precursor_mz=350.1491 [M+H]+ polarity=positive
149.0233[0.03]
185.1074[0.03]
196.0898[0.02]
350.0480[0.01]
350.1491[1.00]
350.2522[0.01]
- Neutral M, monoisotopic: 349.1426
- Formula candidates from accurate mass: C10H25F2N5O2S2 (+0.1 ppm), C14H20N7O2P (+0.6 ppm), C20H19N3O3 (-2.3 ppm), C12H21ClFN7O2 (-3.2 ppm); 32 CHNOPSFCl formulas within 5 ppm
- Composition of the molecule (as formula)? C20H19N3O3
- Number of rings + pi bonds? 13
- What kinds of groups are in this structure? amide, benzene ring, pyrazole
- Library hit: N-{2-[4-(1-methyl-1H-pyrazol-5-yl)phenyl]ethyl}-2H-1,3-benzodioxole-5-carboxamide
- Translate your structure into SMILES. Cn1nccc1-c1ccc(CCNC(=O)c2ccc3c(c2)OCO3)cc1
- Which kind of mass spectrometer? Orbitrap ID-X
- Collision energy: NCE 20
